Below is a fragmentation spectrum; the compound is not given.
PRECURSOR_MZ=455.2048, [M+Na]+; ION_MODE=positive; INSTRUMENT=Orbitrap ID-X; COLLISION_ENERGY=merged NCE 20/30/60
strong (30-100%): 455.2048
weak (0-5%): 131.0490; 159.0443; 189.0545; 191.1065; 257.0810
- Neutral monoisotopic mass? 432.2148
- Which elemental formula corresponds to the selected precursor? C24H32NaO7+
- What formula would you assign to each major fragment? 189.0545 C11H9O3+
- m/z 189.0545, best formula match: C11H9O3+
- What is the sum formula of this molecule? C24H32O7
- Functional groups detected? methoxy, benzene ring
- SMILES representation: COc1cc(CC(COC)C(COC)Cc2ccc(OC)c(OC)c2)cc2c1OCO2
- Which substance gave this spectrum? Niranthin
